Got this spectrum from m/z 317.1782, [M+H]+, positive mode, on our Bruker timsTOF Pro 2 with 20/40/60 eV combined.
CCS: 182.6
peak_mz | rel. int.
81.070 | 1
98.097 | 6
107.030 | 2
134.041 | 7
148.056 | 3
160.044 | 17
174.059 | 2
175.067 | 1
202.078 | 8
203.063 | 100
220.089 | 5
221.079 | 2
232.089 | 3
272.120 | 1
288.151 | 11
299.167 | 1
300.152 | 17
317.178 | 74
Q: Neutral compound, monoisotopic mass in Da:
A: 316.1699
Q: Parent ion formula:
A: C17H22FN4O+
Q: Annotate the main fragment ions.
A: 300.152 C17H19FN3O+, 288.151 C16H19FN3O+, 203.063 C11H8FN2O+, 202.078 C11H9FN3+, 160.044 C9H5FN2+
Q: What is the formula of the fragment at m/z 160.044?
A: C9H5FN2+
Q: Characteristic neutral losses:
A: H3N (ammonia) to 300.152
Q: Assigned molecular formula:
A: C17H21FN4O
Q: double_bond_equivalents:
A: 9
Q: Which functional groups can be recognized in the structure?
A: amide, secondary amine, benzene ring, pyrrolidine, pyrazole, aryl fluoride
Q: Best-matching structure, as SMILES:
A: Cc1cc(C(=O)NC2CCNC2(C)C)nn1-c1ccc(F)cc1
Q: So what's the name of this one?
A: N-(2,2-dimethylpyrrolidin-3-yl)-1-(4-fluorophenyl)-5-methyl-1H-pyrazole-3-carboxamide
